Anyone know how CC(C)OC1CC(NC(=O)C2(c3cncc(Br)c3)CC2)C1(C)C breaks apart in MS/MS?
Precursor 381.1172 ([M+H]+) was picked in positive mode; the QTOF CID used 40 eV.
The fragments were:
>30% at m/z 117.0577 [C8H7N+],195.9762 [C8H7BrN+].
5-30% at m/z 81.0699 [C6H9+],116.0498 [C8H6N+],199.9905,223.9710 [C9H7BrNO+],240.9964 [C9H10BrN2O+],267.0133 [C11H12BrN2O+],295.0446 [C13H16BrN2O+].
<5% at m/z 341.0694.
CCS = 197.1
